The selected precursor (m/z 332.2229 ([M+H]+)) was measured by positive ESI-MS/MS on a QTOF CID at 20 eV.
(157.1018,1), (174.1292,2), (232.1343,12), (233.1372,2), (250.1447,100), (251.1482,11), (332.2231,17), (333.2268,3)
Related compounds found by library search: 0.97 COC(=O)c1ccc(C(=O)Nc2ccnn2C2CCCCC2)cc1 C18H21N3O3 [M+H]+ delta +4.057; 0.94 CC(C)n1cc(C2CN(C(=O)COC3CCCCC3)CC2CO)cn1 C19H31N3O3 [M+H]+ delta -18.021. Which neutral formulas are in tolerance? C20H29NO3 (+2.7 ppm), C18H31F2NS (+3.3 ppm), C15H29F4NO2 (+6.6 ppm); 12 CHNOPSFCl formulas within 10 ppm. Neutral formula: C20H29NO3. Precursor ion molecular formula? C20H30NO3+. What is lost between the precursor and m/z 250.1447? C6H10. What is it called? 2-(cyclohexyloxy)-1-[(3R,4R)-3-(hydroxymethyl)-4-phenylpiperidin-1-yl]ethan-1-one. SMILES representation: O=C(COC1CCCCC1)N1CCC(c2ccccc2)C(CO)C1.
